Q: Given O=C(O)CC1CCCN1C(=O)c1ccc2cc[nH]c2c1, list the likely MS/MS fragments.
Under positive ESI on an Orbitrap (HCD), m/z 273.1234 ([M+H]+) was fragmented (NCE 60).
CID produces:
m=97.007 i=40 <C8H+>
m=116.049 i=236 <C8H6N+>
m=134.060 i=476
m=144.044 i=1000 <C9H6NO+>
m=144.056 i=319
